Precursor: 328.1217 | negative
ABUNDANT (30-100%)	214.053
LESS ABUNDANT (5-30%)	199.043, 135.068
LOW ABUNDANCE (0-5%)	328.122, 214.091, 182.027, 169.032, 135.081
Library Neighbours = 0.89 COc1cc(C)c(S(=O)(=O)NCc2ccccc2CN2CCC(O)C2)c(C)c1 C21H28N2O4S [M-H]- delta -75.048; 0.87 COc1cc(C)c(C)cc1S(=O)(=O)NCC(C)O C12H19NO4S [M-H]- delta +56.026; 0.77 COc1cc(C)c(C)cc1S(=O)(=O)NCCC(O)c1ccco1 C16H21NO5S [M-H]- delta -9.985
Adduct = [M-H]-
Formula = C15H23NO5S
Precursor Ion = C15H22NO5S-
Fragments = 214.053 C9H12NO3S-, 199.043 C9H11O3S-
Smiles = COc1cc(C)c(C)cc1S(=O)(=O)NCC1(O)CCOCC1
Instrument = Orbitrap ID-X
Collision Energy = 45% (normalized)
